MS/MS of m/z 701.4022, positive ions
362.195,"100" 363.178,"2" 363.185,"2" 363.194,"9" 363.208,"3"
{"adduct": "[2M+Na]+", "formula": "C19H25N5O", "precursor_ion": "C38H50N10NaO2+", "instrument": "Bruker timsTOF Pro 2", "collision_energy": "40 eV", "ccs": "270.3"}
